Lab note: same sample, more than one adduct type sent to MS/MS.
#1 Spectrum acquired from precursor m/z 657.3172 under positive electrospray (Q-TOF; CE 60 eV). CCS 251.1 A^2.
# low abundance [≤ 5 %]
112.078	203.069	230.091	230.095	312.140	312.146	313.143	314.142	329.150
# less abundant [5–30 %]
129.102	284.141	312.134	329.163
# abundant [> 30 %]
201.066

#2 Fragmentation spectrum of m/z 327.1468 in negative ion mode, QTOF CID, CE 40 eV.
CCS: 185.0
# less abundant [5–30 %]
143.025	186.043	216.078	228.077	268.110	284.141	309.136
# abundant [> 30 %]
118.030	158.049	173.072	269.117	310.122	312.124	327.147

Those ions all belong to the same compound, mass 328.1550 from 657.3172 as [2M+H]+; 328.1541 from 327.1468 as [M-H]-.
Q: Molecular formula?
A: C17H20N4O3
Q: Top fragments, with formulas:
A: from the [2M+H]+ precursor, 329.163 C17H21N4O3+, 312.134 C17H18N3O3+, 284.141 C16H18N3O2+, 201.066 C11H9N2O2+, 129.102 C6H13N2O+
Q: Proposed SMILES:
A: COc1cccc(-c2cc(C(=O)N3CCC(C(N)=O)CC3)[nH]n2)c1
